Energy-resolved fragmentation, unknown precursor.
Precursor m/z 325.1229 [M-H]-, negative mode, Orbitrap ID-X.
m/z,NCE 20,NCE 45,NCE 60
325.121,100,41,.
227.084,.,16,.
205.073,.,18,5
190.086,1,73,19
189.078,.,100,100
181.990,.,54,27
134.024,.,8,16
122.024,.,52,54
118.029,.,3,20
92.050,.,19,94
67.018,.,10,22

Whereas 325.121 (C15H21N2O4S-) is the most intense fragment under gentle conditions, 189.078 (C11H11NO2-) prevails under harsh ones.
{"fragments": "190.086 C11H12NO2-; 189.078 C11H11NO2-; 181.990 C7H4NO3S-; 118.029 C7H4NO-; 92.050 C6H6N-; 67.018 C4H3O-", "formula": "C15H22N2O4S", "smiles": "CC(C)(C)NS(=O)(=O)c1ccc(NC(=O)C2CCCO2)cc1"}
